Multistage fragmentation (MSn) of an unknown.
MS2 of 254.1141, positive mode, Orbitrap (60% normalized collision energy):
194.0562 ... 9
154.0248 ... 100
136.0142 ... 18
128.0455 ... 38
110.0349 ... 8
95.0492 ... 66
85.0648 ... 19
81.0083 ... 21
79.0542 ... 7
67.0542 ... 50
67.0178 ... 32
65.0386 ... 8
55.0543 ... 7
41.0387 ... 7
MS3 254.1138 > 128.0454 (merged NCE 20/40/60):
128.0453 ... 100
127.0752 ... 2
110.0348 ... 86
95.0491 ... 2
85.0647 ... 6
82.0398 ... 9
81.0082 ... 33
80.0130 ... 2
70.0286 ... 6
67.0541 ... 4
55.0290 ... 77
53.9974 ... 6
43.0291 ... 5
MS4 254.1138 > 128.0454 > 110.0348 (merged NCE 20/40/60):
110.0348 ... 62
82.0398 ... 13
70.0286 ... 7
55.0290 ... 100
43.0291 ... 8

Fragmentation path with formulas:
C11H16N3O4+ -(C7H10O2)-> C4H6N3O2+ -(H2O)-> C4H4N3O+
Note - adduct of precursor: [M+H]+
Predicted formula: C11H15N3O4
Propose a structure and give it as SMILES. COC1(CC(=O)Nc2cc(C(=O)O)[nH]n2)CCC1
